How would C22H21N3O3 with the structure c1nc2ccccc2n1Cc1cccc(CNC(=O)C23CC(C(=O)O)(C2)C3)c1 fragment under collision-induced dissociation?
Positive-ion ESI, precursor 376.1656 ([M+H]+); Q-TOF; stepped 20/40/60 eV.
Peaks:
77.0385:12.8
83.0491:9.1
91.0543:12.3
120.0812:21.2
121.0652:78.6
221.1077:13.5
258.1128:15.7
376.1663:100.0
CCS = 195.3
